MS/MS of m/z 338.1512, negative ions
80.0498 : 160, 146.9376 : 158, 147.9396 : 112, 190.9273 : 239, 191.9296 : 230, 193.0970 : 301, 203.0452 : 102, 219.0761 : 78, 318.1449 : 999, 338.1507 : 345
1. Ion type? [M-H]-
2. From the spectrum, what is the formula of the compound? C16H22FN3O4
3. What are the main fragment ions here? 318.1449 C16H20N3O4-; 193.0970 C10H13N2O2-; 80.0498 C5H6N-
4. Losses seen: FH (hydrogen fluoride) to 318.1449
5. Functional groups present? amide, alcohol, methoxy, urea, benzene ring, pyrrolidine
6. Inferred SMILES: COc1cc(C(=O)N(C)C)ccc1NC(=O)N1CCC(F)(CO)C1
7. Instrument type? Orbitrap ID-X
8. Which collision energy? 15% (normalized)
